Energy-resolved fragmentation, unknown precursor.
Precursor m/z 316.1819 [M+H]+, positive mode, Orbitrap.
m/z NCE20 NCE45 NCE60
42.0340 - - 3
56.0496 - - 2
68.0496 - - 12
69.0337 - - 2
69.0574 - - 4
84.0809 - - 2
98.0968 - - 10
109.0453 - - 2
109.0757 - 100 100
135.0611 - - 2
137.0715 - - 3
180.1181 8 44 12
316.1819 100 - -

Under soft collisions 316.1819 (C18H23FN3O+) leads; under hard collisions 109.0757 (C6H9N2+) leads.
1. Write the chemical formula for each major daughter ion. 180.1181 C11H15FN+, 109.0757 C6H9N2+, 68.0496 C4H6N+
2. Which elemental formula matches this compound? C18H22FN3O
3. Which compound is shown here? 2-(3,5-dimethyl-1H-pyrazol-4-yl)-1-[4-(2-fluorophenyl)piperidin-1-yl]ethan-1-one
4. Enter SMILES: Cc1n[nH]c(C)c1CC(=O)N1CCC(c2ccccc2F)CC1
